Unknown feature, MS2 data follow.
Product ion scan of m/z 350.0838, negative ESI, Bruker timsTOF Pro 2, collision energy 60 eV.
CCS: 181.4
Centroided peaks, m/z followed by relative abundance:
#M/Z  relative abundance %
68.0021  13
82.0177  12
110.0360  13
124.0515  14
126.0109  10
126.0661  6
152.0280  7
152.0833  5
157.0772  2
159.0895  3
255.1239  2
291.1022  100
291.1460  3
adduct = [M-H]-
formula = C15H18ClN5OS
smiles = O=C(CN1CCCN(c2ccccc2Cl)CC1)Nc1nncs1
